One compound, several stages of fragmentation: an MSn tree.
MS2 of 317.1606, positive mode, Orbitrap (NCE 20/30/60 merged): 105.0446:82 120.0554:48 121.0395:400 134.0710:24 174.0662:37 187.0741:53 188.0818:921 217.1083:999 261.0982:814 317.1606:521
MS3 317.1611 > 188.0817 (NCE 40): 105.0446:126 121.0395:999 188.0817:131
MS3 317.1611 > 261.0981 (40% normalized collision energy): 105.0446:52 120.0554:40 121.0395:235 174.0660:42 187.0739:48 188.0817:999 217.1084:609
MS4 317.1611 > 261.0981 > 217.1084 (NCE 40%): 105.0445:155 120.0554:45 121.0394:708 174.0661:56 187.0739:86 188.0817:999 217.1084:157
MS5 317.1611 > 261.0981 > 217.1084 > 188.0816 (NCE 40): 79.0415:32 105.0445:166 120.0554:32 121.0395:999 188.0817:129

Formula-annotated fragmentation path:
C16H21N4O3+ -(C6H11NO2)-> C10H10N3O+
C16H21N4O3+ -(C4H8)-> C12H13N4O3+ -(CO2)-> C11H13N4O+ -(CH3N)-> C10H10N3O+
Adduct	[M+H]+
Formula	C16H20N4O3
Smiles	CC(C)(C)OC(=O)N1CC(Cc2nc(-c3ccncc3)no2)C1
